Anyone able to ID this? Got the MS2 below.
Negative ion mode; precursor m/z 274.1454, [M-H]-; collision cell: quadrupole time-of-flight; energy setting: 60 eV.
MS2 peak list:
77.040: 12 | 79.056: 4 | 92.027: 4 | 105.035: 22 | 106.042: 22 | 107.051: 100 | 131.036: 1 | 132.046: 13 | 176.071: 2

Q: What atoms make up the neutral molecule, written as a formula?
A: C16H21NO3
Q: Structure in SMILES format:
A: Cc1ccc(O)c(C(=O)NC2CCOC(C3CC3)C2)c1
